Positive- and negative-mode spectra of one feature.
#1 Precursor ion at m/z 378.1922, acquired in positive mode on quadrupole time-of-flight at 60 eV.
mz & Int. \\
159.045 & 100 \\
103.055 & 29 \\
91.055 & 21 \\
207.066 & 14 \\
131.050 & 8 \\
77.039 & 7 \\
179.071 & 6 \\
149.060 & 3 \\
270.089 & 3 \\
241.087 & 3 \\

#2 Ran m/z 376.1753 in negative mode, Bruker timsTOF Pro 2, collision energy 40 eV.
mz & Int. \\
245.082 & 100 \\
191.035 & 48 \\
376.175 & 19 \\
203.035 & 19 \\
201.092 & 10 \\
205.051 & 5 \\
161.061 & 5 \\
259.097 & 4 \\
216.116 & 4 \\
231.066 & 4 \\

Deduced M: 377.1849 from 378.1922 as [M+H]+; 377.1826 from 376.1753 as [M-H]-.
FORMULA	C20H27NO6
FRAGMENTS	from the [M+H]+ precursor, 207.066 C11H11O4+; 159.045 C10H7O2+; 131.050 C9H7O+; 103.055 C8H7+; 91.055 C7H7+
SMILES	COc1c(C)c2c(c(O)c1CC=C(C)CCC(=O)NCC(C)O)C(=O)OC2
